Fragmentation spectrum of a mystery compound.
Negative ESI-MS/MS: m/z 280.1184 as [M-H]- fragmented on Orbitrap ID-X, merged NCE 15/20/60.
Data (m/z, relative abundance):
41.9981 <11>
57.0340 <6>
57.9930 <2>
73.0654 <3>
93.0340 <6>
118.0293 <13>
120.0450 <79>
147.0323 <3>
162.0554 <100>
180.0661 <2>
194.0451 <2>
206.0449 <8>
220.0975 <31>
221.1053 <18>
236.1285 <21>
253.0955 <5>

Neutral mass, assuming [M-H]-: 280.1184 + 1.0073 = 281.1257 Da.
Even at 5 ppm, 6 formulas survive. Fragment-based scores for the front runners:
C9H20ClN5O3 +0.7 ppm, 34%
C8H20N5O4P +1.4 ppm, 69%
C12H21F2NO2S -1.5 ppm, 37%
C14H19NO5 -2.3 ppm, 100%
C15H20FNOS +2.5 ppm, 38%
Most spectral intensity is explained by C14H19NO5; it sits at -2.3 ppm with RDBE 6.
My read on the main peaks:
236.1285 C13H18NO3-, loss of carbon dioxide (CO2)
221.1053 C12H15NO3-, loss of C2H3O2
220.0975 C12H14NO3-, loss of C2H4O2
206.0449 C10H8NO4-, loss of C4H10O
162.0554 C9H8NO2-, loss of C5H10O3
120.0450 C7H6NO-, loss of C7H12O4
118.0293 C7H4NO-, loss of C7H14O4
93.0340 C6H5O-, loss of C8H13NO4
41.9981 CNO-, loss of C13H18O4; cyanate
Structure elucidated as COc1ccccc1C(NC(=O)OC(C)(C)C)C(=O)O; its formula is C14H19NO5.
Is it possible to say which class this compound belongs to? Organic acids and derivatives > Carboxylic acids and derivatives
